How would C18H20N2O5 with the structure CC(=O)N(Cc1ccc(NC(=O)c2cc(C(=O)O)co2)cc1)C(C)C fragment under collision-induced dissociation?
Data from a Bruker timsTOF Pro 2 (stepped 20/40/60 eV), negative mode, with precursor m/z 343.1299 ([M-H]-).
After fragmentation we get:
{"mz": [100.0761,229.1357,271.1450,299.1397], "y": [48,6,20,100]}
